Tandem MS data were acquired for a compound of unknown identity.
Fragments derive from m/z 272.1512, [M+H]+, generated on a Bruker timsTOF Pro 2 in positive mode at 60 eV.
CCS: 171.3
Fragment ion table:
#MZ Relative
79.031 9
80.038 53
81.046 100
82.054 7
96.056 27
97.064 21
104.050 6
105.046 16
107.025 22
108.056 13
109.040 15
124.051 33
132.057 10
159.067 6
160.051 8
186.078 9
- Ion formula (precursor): C14H18N5O+
- Chemical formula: C14H17N5O
- Sum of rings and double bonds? 9
- Candidate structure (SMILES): Cc1c(NC(=O)c2ccnnc2)cnn1C1CCCC1
- Compound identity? N-(1-cyclopentyl-5-methyl-1H-pyrazol-4-yl)pyridazine-4-carboxamide
